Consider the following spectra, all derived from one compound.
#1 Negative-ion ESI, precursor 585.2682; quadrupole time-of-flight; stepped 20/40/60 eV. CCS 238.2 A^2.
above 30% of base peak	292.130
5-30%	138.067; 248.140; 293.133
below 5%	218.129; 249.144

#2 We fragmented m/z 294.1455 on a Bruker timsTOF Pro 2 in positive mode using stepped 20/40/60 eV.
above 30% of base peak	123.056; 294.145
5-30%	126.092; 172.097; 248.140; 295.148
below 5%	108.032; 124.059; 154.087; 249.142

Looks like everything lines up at 293.1377 from 585.2682 as [2M-H]-, 293.1382 from 294.1455 as [M+H]+ neutral.
Suggest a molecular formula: C14H19N3O4
Which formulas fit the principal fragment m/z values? from the [2M-H]- precursor, 292.130 C14H18N3O4-; 248.140 C13H18N3O2-; 138.067 C6H8N3O-
Which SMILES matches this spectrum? C1CC2(C(=O)O)CN(C(=O)c3cc(CC)[nH]n3)CC2CO1
